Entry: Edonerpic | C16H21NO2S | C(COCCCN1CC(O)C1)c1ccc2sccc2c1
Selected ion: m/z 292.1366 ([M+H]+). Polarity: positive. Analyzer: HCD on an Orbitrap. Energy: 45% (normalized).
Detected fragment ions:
>30%: [114.0914 [C6H12NO+],161.0420 [C10H9S+]]
5-30%: [70.0651 [C4H8N+],86.0600 [C4H8NO+],117.0699,128.0621]
<5%: [44.0496 [C2H6N+],292.1371 [C16H22NO2S+]]
